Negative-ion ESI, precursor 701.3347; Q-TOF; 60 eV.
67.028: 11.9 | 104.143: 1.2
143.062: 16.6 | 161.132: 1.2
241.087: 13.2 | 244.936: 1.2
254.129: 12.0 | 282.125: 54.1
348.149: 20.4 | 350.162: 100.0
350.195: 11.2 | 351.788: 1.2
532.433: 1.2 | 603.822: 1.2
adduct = [2M-H]-
formula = C19H21N5O2
smiles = O=C(NC1CC(Cn2cccn2)CC1O)c1cccc(-c2ccn[nH]2)c1
